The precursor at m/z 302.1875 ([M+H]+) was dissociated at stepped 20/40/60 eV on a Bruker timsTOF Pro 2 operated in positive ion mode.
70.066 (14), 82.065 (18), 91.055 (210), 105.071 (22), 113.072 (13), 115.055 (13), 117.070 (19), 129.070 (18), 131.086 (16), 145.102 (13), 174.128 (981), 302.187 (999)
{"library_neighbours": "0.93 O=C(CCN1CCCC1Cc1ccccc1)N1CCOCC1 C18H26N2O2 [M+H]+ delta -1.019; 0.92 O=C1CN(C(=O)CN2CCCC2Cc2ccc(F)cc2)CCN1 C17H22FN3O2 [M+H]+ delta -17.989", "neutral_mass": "301.1790", "formula": "C17H23N3O2", "fragments": "174.128 C12H16N+, 91.055 C7H7+", "diagnostic_ions": "91.055 = benzyl/tropylium", "smiles": "O=C1CN(C(=O)CN2CCCC2Cc2ccccc2)CCN1"}
